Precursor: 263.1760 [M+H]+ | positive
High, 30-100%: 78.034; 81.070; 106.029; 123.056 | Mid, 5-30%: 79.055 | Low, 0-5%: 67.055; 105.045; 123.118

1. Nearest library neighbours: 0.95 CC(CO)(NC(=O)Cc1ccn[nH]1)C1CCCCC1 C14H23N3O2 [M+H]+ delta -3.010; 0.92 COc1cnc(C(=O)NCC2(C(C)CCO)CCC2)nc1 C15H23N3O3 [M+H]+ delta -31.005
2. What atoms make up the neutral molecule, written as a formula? C15H22N2O2
3. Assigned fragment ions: 106.029 C6H4NO+, 81.070 C6H9+, 78.034 C5H4N+
4. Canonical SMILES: N(C(=O)c1ccccn1)C(C)(CO)C1CCCCC1
5. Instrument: Bruker timsTOF Pro 2
6. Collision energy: 40 eV
7. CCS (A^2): 161.6
